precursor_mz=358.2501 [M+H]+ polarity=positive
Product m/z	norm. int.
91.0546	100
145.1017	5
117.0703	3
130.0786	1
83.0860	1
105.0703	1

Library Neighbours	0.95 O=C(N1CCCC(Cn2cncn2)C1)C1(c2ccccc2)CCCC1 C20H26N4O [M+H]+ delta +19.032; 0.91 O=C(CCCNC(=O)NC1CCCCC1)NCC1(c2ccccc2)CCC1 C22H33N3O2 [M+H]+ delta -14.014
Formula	C21H31N3O2
Smiles	O=C(CCNC(=O)NC1CCCCC1)NCC1(c2ccccc2)CCC1
Instrument	Bruker timsTOF Pro 2
Collision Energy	60 eV
Ccs	197.6
